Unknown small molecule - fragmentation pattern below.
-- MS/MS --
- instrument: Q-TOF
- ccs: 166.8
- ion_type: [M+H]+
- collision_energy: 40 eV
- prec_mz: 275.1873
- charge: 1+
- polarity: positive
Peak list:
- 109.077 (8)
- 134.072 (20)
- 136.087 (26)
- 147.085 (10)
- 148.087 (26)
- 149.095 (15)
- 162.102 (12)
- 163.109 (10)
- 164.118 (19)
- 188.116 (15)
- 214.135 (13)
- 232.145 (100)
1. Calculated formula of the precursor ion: C15H23N4O+
2. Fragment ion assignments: 232.145 C13H18N3O+; 164.118 C9H14N3+; 148.087 C8H10N3+; 136.087 C7H10N3+; 134.072 C7H8N3+
3. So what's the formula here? C15H22N4O
4. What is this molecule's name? 3-cyclopropyl-1-{6-methyl-5H,6H,7H,8H-pyrido[4,3-d]pyrimidin-4-yl}pyrrolidin-3-ol
5. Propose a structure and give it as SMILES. CN1CCc2ncnc(N3CCC(O)(C4CC4)C3)c2C1
